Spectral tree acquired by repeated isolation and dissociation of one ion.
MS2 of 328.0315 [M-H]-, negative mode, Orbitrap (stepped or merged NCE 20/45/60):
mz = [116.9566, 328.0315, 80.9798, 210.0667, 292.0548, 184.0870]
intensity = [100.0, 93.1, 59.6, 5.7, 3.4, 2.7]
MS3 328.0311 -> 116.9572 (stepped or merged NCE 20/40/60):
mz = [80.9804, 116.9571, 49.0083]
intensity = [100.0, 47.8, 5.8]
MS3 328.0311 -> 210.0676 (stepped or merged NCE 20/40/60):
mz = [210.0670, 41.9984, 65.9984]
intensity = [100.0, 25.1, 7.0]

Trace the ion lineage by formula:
C16H11ClN3OS- -(C12H9N3O)-> C4H2ClS-
C16H11ClN3OS- -(C4H3ClS)-> C12H8N3O-
1. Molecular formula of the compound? C16H12ClN3OS
2. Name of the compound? 5-chloro-N-[2-(4-methylphenyl)pyrimidin-5-yl]thiophene-2-carboxamide
3. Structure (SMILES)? Cc1ccc(-c2ncc(NC(=O)c3ccc(Cl)s3)cn2)cc1
